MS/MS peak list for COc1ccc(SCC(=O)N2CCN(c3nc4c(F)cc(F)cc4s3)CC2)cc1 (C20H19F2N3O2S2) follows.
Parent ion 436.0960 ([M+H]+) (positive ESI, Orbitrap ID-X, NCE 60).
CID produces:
MAJOR: [153.037, 213.029, 256.071]
MODERATE: [44.979, 70.065, 107.049, 109.065, 138.013, 139.021, 239.045]
MINOR: [68.049, 94.041, 172.002, 185.010, 186.018, 187.013, 211.014, 254.055]
